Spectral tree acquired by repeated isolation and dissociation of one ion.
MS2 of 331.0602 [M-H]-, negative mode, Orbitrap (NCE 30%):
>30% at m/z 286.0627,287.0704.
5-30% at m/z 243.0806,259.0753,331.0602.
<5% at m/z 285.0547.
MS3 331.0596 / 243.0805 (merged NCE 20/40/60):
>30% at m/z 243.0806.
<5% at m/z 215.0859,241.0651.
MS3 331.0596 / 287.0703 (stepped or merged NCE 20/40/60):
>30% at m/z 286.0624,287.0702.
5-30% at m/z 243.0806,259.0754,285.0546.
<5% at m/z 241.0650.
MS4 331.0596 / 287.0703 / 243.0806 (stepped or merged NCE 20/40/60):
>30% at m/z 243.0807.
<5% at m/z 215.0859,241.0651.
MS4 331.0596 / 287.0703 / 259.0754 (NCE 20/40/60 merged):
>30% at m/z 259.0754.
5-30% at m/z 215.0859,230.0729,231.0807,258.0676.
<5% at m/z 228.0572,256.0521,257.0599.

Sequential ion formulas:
C20H11O5-, minus C2O4 gives C18H11O-
C20H11O5-, minus CO2 gives C19H11O3-, minus CO2 gives C18H11O-
C20H11O5-, minus CO2 gives C19H11O3-, minus CO gives C18H11O2-
1. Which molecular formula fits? C20H12O5
2. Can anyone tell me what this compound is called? fluorescein
3. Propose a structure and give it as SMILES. C1(=O)OC2(c3ccc(O)cc3Oc3cc(O)ccc32)c2ccccc21
